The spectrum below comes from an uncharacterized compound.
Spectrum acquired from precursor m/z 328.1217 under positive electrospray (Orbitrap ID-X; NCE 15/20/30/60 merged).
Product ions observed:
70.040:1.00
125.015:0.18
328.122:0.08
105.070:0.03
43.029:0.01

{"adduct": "[M+H]+", "neutral_mass": "327.1138", "fragments": "125.015 C7H6Cl+, 105.070 C8H9+, 70.040 C2H4N3+", "formula": "C18H18ClN3O", "groups": "alcohol, benzene ring, aryl chloride", "name": "Brassinazole", "smiles": "CC(O)(c1ccccc1)C(Cc1ccc(Cl)cc1)n1cncn1"}
